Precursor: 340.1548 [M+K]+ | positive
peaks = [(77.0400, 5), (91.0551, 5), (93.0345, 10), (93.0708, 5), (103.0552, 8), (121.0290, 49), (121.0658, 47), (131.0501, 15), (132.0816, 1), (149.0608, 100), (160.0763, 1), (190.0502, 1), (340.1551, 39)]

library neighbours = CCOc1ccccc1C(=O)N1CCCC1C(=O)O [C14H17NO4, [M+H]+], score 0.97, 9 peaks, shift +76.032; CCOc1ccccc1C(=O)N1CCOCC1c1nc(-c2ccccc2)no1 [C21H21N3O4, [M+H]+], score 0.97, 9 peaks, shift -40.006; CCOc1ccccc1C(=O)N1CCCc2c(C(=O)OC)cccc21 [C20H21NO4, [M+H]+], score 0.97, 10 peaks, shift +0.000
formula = C16H23N5O
fragments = 149.0608 C7H12KN+, 121.0290 C5H8KN+, 77.0400 C6H5+
smiles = OCC1CCCCN(Cc2cn(Cc3cccnc3)nn2)C1
instrument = Bruker timsTOF Pro 2
collision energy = 20/40/60 eV combined
ccs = 179.3
